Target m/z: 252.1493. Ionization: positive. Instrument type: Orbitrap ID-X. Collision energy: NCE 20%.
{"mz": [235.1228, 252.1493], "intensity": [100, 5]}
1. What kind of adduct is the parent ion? [M+H]+
2. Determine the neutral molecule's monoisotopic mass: 251.1422
3. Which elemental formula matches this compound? C16H17N3
4. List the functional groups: primary amine, benzene ring, imidazole
5. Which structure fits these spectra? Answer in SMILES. Cc1cccc2nc(C(C)N)n(-c3ccccc3)c12
6. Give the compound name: (R)-1-(7-METHYL-1-PHENYL-1H-BENZO[D]IMIDAZOL-2-YL)ETHANAMINE
